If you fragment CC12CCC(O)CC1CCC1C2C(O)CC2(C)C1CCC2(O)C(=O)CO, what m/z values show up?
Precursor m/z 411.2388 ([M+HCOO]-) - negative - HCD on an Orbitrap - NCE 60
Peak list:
[44.9978,100]
[125.0601,8]
[301.1797,24] <C19H25O3->
